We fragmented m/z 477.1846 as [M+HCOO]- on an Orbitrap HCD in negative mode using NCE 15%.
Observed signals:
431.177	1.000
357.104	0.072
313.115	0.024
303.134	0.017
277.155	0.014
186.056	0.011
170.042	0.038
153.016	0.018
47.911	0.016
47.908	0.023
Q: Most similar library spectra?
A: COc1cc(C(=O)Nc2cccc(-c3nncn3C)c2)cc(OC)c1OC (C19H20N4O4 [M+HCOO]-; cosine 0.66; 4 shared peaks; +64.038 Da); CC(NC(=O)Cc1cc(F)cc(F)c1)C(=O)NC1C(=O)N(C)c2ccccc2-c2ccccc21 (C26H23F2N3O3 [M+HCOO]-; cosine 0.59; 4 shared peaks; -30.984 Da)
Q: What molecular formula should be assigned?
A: C23H26F2N2O4
Q: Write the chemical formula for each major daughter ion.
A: 431.177 C23H25F2N2O4-, 170.042 C8H6F2NO-
Q: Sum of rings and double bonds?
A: 11
Q: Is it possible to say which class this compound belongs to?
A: Carboxylic acids and derivatives / Amino acids, peptides, and analogues
Q: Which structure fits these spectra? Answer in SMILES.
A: CC(NC(=O)Cc1cc(F)cc(F)c1)C(=O)NC(C(=O)OC(C)(C)C)c1ccccc1
Q: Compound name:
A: dapt
